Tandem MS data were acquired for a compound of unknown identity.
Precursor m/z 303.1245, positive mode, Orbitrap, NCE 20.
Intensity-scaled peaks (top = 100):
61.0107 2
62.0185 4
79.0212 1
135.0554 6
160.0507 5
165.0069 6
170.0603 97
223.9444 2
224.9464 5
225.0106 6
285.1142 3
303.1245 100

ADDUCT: [M+H]+
FORMULA: C18H14N4O
SMILES: O=C(Nc1nc2ccccc2[nH]1)c1cccc(-n2cccc2)c1
NAME: MKI-1
